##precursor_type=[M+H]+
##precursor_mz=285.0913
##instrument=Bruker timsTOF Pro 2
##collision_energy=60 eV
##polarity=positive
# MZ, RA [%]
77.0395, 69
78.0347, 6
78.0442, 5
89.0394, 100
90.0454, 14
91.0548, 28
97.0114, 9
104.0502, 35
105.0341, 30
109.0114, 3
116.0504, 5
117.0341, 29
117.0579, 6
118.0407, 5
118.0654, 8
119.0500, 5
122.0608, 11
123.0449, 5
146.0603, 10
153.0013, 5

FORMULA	C12H16N2O4S
SMILES	Cc1c(C(=O)N2CC(C)(O)C2)cccc1S(N)(=O)=O
